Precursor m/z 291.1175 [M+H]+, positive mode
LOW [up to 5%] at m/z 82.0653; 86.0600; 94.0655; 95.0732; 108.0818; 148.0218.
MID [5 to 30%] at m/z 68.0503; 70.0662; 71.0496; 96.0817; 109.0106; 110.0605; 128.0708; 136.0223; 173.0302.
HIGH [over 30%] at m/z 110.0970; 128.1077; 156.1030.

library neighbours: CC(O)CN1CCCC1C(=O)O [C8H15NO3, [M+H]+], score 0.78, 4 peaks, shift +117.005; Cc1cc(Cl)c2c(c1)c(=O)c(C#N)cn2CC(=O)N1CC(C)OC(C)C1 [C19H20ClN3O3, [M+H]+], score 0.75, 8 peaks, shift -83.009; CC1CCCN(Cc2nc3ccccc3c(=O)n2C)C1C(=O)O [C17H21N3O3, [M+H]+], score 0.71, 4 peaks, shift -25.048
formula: C15H18N2O2S
fragments: 156.1030 C8H14NO2+; 128.1077 C7H14NO+; 110.0970 C7H12N+; 96.0817 C6H10N+; 70.0662 C4H8N+
diagnostic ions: 70.0662 = pyrrolinium (proline/pyrrolidine immonium)
rdbe: 8
groups: carboxylic acid; tertiary amine; benzene ring; pyrrolidine; thiazole
smiles: CCC(C(=O)O)N1CCCC1c1nc2ccccc2s1
instrument: Bruker timsTOF Pro 2
collision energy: 60 eV
